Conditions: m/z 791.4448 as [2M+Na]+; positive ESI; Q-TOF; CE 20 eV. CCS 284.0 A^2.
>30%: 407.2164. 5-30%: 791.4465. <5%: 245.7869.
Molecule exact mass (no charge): 384.2274. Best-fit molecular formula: C20H28N6O2. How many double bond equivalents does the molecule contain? 10.
